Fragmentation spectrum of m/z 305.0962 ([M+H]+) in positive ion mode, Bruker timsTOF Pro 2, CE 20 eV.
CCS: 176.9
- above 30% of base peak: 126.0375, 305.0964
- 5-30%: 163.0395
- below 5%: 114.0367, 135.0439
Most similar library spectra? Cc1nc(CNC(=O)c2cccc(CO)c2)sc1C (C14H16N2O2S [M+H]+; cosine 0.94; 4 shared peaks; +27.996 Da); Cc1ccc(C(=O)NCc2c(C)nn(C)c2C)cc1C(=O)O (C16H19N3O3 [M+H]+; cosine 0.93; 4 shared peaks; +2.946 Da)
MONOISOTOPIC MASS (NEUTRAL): 304.0882
Which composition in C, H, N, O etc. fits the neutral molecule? C15H16N2O3S
rdbe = 9
Annotated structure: Cc1cc(C(=O)O)cc(C(=O)NCc2nc(C)c(C)s2)c1
